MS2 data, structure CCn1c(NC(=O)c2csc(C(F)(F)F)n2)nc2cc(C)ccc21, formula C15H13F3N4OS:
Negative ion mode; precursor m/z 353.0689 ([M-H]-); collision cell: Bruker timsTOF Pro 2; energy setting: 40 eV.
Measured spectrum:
146.073 6
151.979 100
172.051 2
174.103 3
181.078 2
215.065 8
282.032 11
310.064 3
Collision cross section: 181.7
